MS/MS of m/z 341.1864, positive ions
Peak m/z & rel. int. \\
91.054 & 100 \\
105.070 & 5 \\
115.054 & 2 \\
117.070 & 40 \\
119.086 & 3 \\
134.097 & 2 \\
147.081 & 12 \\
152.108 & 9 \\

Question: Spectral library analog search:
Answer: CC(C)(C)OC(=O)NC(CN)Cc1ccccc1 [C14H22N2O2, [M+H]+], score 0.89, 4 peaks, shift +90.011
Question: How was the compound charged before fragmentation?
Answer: [M+H]+
Question: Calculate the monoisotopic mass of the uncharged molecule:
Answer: 340.1787
Question: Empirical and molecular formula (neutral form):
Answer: C20H24N2O3
Question: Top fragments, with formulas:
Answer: 152.108 C9H14NO+, 147.081 C10H11O+, 117.070 C9H9+, 105.070 C8H9+, 91.054 C7H7+
Question: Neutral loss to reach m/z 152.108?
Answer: C11H11NO2
Question: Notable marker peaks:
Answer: 91.054 = benzyl/tropylium
Question: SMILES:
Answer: CC(NC(=O)NC(CO)Cc1ccccc1)C1COc2ccccc21
Question: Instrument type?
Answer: Bruker timsTOF Pro 2
Question: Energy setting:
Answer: 40 eV
Question: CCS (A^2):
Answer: 174.5
